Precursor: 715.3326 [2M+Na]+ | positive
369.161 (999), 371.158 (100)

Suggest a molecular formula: C19H26N2O2S
Instrument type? Bruker timsTOF Pro 2
Energy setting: stepped 20/40/60 eV
Collision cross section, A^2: 263.6
